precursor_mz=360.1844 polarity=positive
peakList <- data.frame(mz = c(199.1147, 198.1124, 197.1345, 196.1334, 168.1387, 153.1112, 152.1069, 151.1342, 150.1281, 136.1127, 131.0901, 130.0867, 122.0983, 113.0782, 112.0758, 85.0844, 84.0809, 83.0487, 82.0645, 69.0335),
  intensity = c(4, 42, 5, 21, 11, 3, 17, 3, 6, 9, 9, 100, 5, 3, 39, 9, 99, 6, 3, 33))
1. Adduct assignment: [M+H]+
2. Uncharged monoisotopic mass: 359.1766
3. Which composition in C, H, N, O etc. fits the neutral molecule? C17H29NO5S
4. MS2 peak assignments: 198.1124 C10H16NO3+; 130.0867 C6H12NO2+; 84.0809 C5H10N+
5. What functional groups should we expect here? carboxylic acid; amide; sulfone; pyrrolidine
6. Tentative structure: CC(C)C(C(=O)N1CCC(C)(C(=O)O)C1)S(=O)(=O)C1CCCCC1
7. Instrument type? Bruker timsTOF Pro 2
8. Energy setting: 60 eV
9. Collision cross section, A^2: 179.9
